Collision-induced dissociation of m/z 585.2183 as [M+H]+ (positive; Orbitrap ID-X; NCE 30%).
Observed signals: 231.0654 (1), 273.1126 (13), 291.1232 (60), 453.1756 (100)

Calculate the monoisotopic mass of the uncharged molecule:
584.2105
Assign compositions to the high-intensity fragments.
453.1756 C22H29O10+; 291.1232 C16H19O5+; 273.1126 C16H17O4+
Ion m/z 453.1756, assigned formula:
C22H29O10+
Which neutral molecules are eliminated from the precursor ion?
C5H8O4 (an anhydropentose) to 453.1756
Formula:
C27H36O14
Sum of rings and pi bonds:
10
Based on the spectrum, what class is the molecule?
Benzopyrans
Please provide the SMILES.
COc1c2c(cc3oc(C)cc(=O)c13)OC(C(C)(C)OC1OC(COC3OCC(O)(CO)C3O)C(O)C(O)C1O)C2
